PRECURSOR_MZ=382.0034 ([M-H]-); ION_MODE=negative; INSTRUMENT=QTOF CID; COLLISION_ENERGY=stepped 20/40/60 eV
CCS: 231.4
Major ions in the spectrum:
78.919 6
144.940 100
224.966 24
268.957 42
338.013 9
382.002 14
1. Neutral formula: C14H14BrN3O5
2. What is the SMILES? C(c1ccc(C(=O)N2CCOCC2C(=O)O)o1)n1cc(Br)cn1
